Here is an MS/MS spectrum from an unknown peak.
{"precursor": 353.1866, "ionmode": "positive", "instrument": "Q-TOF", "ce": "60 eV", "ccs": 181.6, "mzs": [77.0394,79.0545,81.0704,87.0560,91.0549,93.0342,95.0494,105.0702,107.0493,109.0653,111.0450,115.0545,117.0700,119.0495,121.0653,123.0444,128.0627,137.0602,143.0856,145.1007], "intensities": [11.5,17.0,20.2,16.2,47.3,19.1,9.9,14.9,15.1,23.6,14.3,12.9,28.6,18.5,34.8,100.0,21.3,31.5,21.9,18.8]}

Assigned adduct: [M+H]+. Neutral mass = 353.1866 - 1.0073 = 352.1793 Da.
50 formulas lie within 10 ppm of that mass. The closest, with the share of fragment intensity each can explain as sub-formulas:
C18H25FN2O4 -1.5 ppm, 100%
C21H24N2O3 +1.8 ppm, 100%
C15H25N6O2P +4.7 ppm, 100%
C14H21FN8O2 +6.2 ppm, 100%
Tied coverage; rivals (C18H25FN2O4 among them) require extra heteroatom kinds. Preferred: C21H24N2O3, +1.8 ppm, RDBE 11.
The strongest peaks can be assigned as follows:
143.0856 C11H11+, loss of C10H14N2O3
137.0602 C8H9O2+, loss of C13H16N2O
123.0444 C7H7O2+, loss of C14H18N2O
121.0653 C8H9O+, loss of C13H16N2O2
117.0700 C9H9+, loss of C12H16N2O3
109.0653 C7H9O+, loss of C14H16N2O2
91.0549 C7H7+, loss of C14H18N2O3; benzyl/tropylium
Best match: CC1(CNC(=O)N2CCOc3cc(O)ccc3C2)Cc2ccccc2C1 [C21H24N2O3]
